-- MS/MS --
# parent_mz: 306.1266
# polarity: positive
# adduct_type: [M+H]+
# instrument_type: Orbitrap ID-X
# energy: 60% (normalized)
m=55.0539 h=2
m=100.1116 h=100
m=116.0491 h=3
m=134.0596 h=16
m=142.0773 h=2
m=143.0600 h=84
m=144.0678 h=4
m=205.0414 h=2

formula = C15H19N3O2S
smiles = CC1CCN(S(=O)(=O)Nc2cccc3cccnc23)CC1
name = 4-methyl-N-(8-quinolinyl)-1-piperidinesulfonamide
